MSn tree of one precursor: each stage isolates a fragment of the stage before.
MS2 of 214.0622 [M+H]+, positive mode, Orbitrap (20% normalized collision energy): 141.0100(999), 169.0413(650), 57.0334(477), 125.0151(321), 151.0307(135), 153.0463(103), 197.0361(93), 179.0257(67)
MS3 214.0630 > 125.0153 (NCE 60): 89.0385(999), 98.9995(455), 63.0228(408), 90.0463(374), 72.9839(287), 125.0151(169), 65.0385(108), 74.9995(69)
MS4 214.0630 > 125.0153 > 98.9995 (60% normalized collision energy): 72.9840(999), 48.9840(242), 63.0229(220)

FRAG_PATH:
C10H13ClNO2+ -(C3H7NO2)-> C7H6Cl+ -(C2H2)-> C5H4Cl+
FORMULA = C10H12ClNO2
CLASS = Carboxylic acids and derivatives
SMILES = CCC(N)(C(=O)O)c1cccc(Cl)c1
